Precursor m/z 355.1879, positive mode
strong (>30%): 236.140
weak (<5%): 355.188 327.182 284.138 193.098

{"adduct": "[M+H]+", "formula": "C18H22N6O2", "smiles": "CC1Cc2c(C(=O)NCCn3nnc4ccccc43)nn(C)c2C(C)O1", "instrument": "Bruker timsTOF Pro 2", "collision_energy": "20 eV", "ccs": "184.0"}
